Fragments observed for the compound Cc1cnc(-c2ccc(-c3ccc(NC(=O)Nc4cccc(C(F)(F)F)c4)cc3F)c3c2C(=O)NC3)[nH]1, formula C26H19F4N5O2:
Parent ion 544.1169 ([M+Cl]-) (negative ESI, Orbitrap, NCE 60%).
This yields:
Abundant	258.1025,321.1145
Less abundant	160.0375 [C7H5F3N-],283.0979 [C18H11N4-],299.0926,301.1083,347.0935
Low abundance	231.0921 [C16H11N2-],284.0815,327.0879
